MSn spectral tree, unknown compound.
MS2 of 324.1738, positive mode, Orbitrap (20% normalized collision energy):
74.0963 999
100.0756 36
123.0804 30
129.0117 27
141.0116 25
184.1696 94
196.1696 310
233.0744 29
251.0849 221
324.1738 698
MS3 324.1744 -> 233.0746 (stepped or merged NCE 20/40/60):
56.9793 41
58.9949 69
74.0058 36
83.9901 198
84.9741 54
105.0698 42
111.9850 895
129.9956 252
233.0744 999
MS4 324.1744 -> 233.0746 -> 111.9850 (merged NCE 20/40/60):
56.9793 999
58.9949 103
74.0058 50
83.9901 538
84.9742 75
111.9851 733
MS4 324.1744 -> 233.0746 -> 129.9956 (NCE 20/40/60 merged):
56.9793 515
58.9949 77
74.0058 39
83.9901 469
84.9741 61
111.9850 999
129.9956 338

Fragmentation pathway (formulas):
C16H26N3O2S+ -(C4H13NO)-> C12H13N2OS+ -(C8H11N)-> C4H2NOS+
Q: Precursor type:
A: [M+H]+
Q: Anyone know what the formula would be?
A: C16H25N3O2S
Q: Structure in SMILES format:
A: n1sccc1C(=O)N1CCC(CCC(=O)N(CC)CC)CC1
